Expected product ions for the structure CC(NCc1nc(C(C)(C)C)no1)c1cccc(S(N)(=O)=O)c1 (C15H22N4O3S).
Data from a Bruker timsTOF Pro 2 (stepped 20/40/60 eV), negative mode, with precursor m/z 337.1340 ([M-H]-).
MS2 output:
MZ = { 79.982, 118.067, 120.082, 155.005, 168.025, 182.028, 183.035, 184.044, 209.038, 211.055, 337.135 };
intensity = { 18, 14, 2, 2, 6, 85, 55, 100, 6, 39, 98 };
annotation = ["H2NO2S-", "C8H8N-", "C8H10N-", "", "", "C8H8NO2S-", "", "C8H10NO2S-", "", "C9H11N2O2S-", "C15H21N4O3S-"]
Collision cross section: 188.0
